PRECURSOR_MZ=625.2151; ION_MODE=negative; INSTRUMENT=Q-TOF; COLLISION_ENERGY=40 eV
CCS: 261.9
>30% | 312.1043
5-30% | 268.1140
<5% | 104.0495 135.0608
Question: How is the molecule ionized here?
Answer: [2M-H]-
Question: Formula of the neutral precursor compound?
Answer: C18H16FNO3
Question: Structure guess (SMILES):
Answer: O=C(O)c1cccc(CNC(=O)C2CC2c2ccc(F)cc2)c1
